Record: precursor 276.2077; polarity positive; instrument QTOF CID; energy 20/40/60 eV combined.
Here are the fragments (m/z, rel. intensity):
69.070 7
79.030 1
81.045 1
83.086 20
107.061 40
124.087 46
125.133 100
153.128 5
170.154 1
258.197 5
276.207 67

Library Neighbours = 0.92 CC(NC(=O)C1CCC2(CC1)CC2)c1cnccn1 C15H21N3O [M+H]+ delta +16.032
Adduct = [M+H]+
Formula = C16H25N3O
Fragments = 125.133 C9H17+, 124.087 C6H10N3+, 107.061 C6H7N2+
Smiles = CC1CC(C(=O)NC(C)c2cnccn2)CC(C)(C)C1
